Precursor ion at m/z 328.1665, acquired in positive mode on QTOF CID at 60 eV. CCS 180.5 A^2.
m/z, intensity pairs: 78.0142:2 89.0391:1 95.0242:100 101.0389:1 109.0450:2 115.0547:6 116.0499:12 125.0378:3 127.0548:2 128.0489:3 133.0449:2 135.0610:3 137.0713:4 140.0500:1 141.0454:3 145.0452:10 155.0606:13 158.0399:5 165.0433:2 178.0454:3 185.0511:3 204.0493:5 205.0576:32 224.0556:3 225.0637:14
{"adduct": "[M+H]+", "formula": "C18H21N3O3", "smiles": "CC(C)n1ccc(C(=O)N2CC(C(=O)O)C(c3ccccc3)C2)n1"}
